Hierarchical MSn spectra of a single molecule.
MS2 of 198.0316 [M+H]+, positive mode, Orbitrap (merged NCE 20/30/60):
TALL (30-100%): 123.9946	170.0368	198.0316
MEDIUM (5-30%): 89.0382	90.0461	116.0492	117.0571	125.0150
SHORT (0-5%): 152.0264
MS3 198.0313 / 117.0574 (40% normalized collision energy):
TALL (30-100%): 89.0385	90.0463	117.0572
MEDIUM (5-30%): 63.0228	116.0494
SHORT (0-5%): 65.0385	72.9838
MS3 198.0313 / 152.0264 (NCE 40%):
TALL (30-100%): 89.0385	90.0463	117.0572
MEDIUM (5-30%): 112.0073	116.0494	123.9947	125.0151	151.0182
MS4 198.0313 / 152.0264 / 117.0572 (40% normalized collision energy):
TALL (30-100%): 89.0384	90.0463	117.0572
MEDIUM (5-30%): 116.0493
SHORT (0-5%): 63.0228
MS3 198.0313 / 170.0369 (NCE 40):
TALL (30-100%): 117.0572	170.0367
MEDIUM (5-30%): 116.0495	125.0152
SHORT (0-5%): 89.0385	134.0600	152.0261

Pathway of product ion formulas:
C9H9ClNO2+, minus CH2ClO2 gives C8H7N+
C9H9ClNO2+, minus CH2O2 gives C8H7ClN+, minus Cl gives C8H7N+
C9H9ClNO2+, minus CO gives C8H9ClNO+
1. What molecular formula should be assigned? C9H8ClNO2
2. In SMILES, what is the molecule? O=C(O)c1cc(C2CC2)c(Cl)cn1
